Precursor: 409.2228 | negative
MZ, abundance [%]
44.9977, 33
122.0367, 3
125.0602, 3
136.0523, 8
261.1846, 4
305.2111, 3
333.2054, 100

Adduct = [M+HCOO]-
Formula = C21H32O5
Fragments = 333.2054 C20H29O4-; 261.1846 C17H25O2-; 136.0523 C8H8O2-; 125.0602 C7H9O2-; 122.0367 C7H6O2-
Rdbe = 6
Class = Hydroxysteroids
Name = Tetrahydrocortisone
Smiles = CC12CCC(O)CC1CCC1C2C(=O)CC2(C)C1CCC2(O)C(=O)CO
Instrument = Orbitrap ID-X
Collision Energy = NCE 60
